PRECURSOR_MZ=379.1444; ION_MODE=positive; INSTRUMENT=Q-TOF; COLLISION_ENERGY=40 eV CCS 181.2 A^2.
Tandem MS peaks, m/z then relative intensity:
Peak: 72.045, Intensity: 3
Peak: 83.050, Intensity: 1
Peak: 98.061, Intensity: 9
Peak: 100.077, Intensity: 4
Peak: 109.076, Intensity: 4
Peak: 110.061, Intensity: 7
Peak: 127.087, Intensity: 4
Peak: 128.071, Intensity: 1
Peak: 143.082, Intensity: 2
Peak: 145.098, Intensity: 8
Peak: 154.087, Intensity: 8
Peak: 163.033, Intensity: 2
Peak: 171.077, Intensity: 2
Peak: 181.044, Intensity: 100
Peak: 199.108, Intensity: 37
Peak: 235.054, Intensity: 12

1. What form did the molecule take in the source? [M+H]+
2. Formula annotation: C17H22N4O4S
3. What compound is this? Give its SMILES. O=C(N)C1(O)CCN(C(=O)CCn2cnc3sc(C)c(C)c3c2=O)CC1
4. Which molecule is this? 1-(3-{5,6-dimethyl-4-oxo-3H,4H-thieno[2,3-d]pyrimidin-3-yl}propanoyl)-4-hydroxypiperidine-4-carboxamide
